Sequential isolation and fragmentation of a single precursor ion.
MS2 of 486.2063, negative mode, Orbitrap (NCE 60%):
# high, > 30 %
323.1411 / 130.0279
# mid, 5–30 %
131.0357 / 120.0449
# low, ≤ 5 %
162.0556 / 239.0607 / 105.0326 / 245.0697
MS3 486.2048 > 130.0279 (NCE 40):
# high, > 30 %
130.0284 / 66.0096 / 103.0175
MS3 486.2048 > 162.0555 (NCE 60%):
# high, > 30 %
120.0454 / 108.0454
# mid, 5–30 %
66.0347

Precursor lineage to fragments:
C26H25FN7O2- -(C17H17FN6)-> C9H8NO2-
- Identify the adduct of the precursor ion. [M-H]-
- What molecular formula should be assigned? C26H26FN7O2
- So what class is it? Organoheterocyclic compounds > Diazinanes > Piperazines
- Predicted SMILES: C=CC(=O)Nc1cccc(Oc2nc(Nc3ccc(N4CCN(C)CC4)c(F)c3)nc3[nH]ccc23)c1
- What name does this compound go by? Avitinib
